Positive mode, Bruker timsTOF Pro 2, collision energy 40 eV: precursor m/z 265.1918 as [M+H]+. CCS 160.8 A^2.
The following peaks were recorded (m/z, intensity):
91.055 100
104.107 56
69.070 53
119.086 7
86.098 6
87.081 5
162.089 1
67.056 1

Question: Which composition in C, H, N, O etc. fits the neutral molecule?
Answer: C15H24N2O2
Question: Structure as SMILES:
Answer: c1ccccc1C(C)CNC(=O)NC(CO)C(C)C
